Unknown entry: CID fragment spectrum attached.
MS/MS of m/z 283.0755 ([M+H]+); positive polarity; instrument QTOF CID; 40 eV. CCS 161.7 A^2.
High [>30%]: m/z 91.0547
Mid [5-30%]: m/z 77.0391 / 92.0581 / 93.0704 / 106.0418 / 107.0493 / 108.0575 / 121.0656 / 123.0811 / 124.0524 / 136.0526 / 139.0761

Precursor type [M+H]+; M(neutral) = 283.0755 - 1.0073 = 282.0682 Da.
Mass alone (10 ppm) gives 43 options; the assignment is C12H14N2O4S, error +2.8 ppm, RDBE 7.
Candidate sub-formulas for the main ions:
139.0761 C8H11O2+, loss of C4H4N2O2S
121.0656 C8H9O+, loss of C4H6N2O3S
108.0575 C7H8O+, loss of C5H7N2O3S
91.0547 C7H7+, loss of C5H8N2O4S
77.0391 C6H5+, loss of C6H10N2O4S; phenyl
So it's COc1cc(S(=O)(=O)n2ccnc2)c(OC)cc1C, which fits C12H14N2O4S.
